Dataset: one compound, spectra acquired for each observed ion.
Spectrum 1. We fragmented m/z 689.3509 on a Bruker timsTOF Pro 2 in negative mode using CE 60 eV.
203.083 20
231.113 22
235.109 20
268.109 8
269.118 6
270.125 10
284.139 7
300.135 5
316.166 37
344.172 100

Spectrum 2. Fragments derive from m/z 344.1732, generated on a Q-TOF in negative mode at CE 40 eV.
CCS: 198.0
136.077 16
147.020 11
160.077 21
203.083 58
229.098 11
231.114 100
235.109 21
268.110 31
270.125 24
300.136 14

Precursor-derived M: 345.1791 from 689.3509 as [2M-H]-, 345.1805 from 344.1732 as [M-H]-.
Anyone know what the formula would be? C17H23N5O3
Annotated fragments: from the [M-H]- precursor, 235.109 C12H15N2O3-; 231.114 C13H15N2O2-; 203.083 C11H11N2O2-; 160.077 C10H10NO-; 136.077 C8H10NO-
Resolved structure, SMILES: COC1CN(C(=O)c2cc(O)nc(C(C)C)c2)CC1c1cn(C)nn1
